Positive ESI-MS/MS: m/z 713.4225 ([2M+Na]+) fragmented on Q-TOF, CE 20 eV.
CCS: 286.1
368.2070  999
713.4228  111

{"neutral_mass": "345.2165", "formula": "C18H27N5O2", "precursor_ion": "C36H54N10NaO4+"}
